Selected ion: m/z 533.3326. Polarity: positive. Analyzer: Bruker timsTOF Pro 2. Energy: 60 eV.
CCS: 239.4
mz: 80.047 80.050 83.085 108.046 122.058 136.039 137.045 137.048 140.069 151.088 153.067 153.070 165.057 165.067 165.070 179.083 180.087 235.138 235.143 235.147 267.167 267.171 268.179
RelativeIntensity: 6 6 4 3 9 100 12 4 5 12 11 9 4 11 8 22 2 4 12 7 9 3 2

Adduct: [2M+H]+
Neutral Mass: 266.1630
Formula: C14H22N2O3
Fragments: 235.143 C13H19N2O2+, 179.083 C9H11N2O2+, 153.067 C7H9N2O2+, 151.088 C8H11N2O+, 136.039 C7H6NO2+
Name: N-(2-methoxy-3,3-dimethylbutyl)-1-methyl-2-oxo-1,2-dihydropyridine-4-carboxamide
Smiles: CC(C)(C)C(CNC(=O)c1ccn(C)c(=O)c1)OC
